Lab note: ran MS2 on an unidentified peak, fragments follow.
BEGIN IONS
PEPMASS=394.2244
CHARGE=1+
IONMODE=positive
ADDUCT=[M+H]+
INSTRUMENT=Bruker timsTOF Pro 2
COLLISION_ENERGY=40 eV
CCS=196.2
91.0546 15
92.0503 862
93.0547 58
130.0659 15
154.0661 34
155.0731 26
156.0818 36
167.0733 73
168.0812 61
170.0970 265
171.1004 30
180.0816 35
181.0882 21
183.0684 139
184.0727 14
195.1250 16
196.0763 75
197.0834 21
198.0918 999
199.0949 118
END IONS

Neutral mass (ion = [M+H]+): 394.2244 - 1.0073 = 393.2171 Da.
formula_candidates=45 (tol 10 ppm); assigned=C22H27N5O2; error=+1.6 ppm; rdbe=12
Key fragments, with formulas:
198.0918 C13H12NO+, loss of C9H16N4O
196.0763 C13H10NO+, loss of C9H18N4O
170.0970 C12H12N+, loss of C10H16N4O2
167.0733 C12H9N+, loss of C10H19N4O2
92.0503 C6H6N+, loss of C16H22N4O2
Candidate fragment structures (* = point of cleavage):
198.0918 *Cc1ccccc1OCc1cccnc1
196.0763 *Cc1ccccc1OCc1cccnc1
170.0970 *c1ccccc1CN1CCCC(*)C1
92.0503 *Cc1cccnc1
Solution: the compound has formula C22H27N5O2 and SMILES c1cncc(COc2ccccc2CN2CCCC(c3nc(N(C)C)no3)C2)c1.
